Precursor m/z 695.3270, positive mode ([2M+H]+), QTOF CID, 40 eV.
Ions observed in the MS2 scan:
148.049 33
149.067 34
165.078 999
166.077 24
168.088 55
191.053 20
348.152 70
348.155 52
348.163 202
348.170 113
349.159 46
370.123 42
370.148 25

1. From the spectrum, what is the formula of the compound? C16H21N5O4
2. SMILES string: O=C(NCc1nc(-c2ccco2)n[nH]1)NC1CC(O)C12CCOCC2
